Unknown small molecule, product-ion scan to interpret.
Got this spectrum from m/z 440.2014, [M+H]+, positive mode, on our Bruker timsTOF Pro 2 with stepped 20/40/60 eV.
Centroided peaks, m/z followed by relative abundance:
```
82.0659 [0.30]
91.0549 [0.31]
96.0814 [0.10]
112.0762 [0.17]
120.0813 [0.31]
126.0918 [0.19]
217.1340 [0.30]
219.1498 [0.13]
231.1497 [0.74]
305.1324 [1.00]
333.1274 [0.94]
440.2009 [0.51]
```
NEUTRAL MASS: 439.1930
PRECURSOR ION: C24H30N3O3S+
FRAGMENTS: 333.1274 C17H21N2O3S+; 231.1497 C14H19N2O+; 217.1340 C13H17N2O+; 126.0918 C7H12NO+; 120.0813 C8H10N+; 112.0762 C6H10NO+; 91.0549 C7H7+; 82.0659 C5H8N+
FORMULA: C24H29N3O3S
GROUPS: amide, thioether, benzene ring, piperidine
SMILES: Cc1ccc(NC(=O)CSCC(=O)N2CCC(C(=O)NCc3ccccc3)CC2)cc1
